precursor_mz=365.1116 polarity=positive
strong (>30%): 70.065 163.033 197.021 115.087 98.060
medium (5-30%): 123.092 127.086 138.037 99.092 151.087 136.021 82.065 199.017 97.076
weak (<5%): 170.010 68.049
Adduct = [M+H]+
Candidate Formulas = C11H21ClF3N4O2P (+0.1 ppm), C15H22ClF5S (-2.1 ppm), C12H20N4O7S (-2.6 ppm), C12H26ClFN2O3S2 (-3.9 ppm), C16H20N4O2S2 (+4.3 ppm); 128 CHNOPSFCl formulas within 10 ppm
Formula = C16H20N4O2S2
Fragments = 197.021 C8H9N2S2+, 163.033 C8H7N2S+, 115.087 C5H11N2O+, 98.060 C5H8NO+, 70.065 C4H8N+
Rdbe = 9
Smiles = Cc1sc2ncnc(SCCC(=O)NC3CCCNC3=O)c2c1C
Instrument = Bruker timsTOF Pro 2
Collision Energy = 60 eV
Ccs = 183.4
